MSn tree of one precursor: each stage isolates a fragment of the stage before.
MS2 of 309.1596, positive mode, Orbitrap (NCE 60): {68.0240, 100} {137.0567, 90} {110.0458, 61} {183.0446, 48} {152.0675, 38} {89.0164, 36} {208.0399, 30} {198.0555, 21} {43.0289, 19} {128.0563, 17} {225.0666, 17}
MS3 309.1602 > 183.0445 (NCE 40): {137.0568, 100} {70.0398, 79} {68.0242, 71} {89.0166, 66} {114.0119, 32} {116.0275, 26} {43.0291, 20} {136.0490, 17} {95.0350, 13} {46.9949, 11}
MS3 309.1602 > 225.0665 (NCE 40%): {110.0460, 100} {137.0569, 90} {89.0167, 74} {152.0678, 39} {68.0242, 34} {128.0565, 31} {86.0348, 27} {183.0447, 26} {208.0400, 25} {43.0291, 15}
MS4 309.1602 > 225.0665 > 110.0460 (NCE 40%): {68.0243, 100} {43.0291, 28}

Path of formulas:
C12H21N8S+ -(C6H12)-> C6H9N8S+
Fragmented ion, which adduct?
[M+H]+
Formula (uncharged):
C12H20N8S
Compound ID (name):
6-[3-(METHYLSULFANYL)-1H-1,2,4-TRIAZOL-1-YL]-N2,N4-BIS(PROPAN-2-YL)-1,3,5-TRIAZINE-2,4-DIAMINE
Give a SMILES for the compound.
CSc1ncn(-c2nc(NC(C)C)nc(NC(C)C)n2)n1
